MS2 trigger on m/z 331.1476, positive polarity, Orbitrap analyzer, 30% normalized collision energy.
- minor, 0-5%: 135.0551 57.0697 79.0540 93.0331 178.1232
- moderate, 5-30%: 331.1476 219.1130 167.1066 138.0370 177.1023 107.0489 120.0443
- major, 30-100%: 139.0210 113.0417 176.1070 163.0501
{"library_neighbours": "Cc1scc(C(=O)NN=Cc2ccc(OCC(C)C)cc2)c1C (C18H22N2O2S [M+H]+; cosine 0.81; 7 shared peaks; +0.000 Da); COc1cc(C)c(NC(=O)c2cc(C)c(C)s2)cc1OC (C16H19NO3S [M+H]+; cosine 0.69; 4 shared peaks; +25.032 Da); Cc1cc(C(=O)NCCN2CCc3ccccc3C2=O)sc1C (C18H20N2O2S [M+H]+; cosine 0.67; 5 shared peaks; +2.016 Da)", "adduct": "[M+H]+", "formula": "C18H22N2O2S", "fragments": "176.1070 C11H14NO+, 139.0210 C7H7OS+, 113.0417 C6H9S+", "groups": "amide, benzene ring, thiophene", "name": "N'-(3-butoxybenzylidene)-4,5-dimethyl-3-thiophenecarbohydrazide", "smiles": "CCCCOc1cccc(C=NNC(=O)c2csc(C)c2C)c1"}
